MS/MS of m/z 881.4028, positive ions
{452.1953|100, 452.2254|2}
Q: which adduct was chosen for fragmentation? [2M+Na]+. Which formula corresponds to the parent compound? C26H27N3O3. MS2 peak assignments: 452.1953 C26H27N3NaO3+. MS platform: Bruker timsTOF Pro 2. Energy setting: 60 eV. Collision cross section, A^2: 296.6.
